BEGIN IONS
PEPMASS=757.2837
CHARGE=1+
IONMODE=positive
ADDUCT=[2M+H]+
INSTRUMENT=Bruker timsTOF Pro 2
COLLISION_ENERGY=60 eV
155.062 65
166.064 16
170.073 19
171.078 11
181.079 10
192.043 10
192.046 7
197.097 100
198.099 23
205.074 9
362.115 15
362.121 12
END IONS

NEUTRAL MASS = 378.1380
FORMULA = C22H19FN2O3
SMILES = C(N)(=O)c1cc(NC(=O)C(C)Oc2ccc(-c3ccccc3)cc2)ccc1F
NAME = 5-(2-{[1,1'-biphenyl]-4-yloxy}propanamido)-2-fluorobenzamide
